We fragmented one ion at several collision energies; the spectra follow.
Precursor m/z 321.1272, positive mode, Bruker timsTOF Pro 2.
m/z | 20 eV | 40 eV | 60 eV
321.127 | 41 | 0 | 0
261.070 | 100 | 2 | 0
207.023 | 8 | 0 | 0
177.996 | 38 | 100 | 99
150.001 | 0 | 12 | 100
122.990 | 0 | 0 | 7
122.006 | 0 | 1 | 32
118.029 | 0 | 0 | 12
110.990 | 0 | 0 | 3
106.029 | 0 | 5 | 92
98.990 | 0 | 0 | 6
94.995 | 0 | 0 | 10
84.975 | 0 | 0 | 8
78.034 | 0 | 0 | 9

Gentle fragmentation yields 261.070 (C13H13N2O2S+) as the main ion, while stronger fragmentation makes 150.001 (C7H4NOS+) the main ion.
Question: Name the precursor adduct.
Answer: [M+H]+
Question: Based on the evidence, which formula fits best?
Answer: C16H20N2O3S
Question: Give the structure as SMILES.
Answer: CCCOC1CCCN(C(=O)c2csc(-c3ccoc3)n2)C1
